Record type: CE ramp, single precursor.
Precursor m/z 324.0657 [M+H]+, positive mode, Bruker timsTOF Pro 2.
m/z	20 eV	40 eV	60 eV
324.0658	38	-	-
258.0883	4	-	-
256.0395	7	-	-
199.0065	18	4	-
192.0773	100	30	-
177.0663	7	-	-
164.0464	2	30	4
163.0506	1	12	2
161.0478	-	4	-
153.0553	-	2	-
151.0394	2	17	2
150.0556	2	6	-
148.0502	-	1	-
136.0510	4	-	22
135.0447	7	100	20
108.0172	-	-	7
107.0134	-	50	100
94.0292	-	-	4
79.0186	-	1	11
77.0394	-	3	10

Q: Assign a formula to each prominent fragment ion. 199.0065 C8H7O4S+, 135.0447 C8H7O2+, 107.0134 C6H3O2+, 79.0186 C5H3O+. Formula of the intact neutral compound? C13H13N3O5S. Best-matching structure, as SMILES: O=S(=O)(Nc1noc(C2CC2)n1)c1ccc2c(c1)OCCO2.
